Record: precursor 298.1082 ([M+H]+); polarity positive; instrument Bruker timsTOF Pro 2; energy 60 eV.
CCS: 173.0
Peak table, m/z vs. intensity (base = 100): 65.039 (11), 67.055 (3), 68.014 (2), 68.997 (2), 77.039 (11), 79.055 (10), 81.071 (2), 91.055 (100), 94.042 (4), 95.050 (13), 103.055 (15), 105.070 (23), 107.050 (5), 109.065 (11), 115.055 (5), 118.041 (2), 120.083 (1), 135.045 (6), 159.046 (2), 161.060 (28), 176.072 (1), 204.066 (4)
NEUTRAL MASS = 297.1001
PRECURSOR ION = C17H16NO4+
FRAGMENTS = 161.060 C10H9O2+; 103.055 C8H7+; 95.050 C6H7O+
DIAGNOSTIC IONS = 77.039 = phenyl
FORMULA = C17H15NO4
RDBE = 11
GROUPS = amide, benzene ring, furan
SMILES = c1(C(=O)NC(C)c2ccco2)cc(=O)c2cc(C)ccc2o1
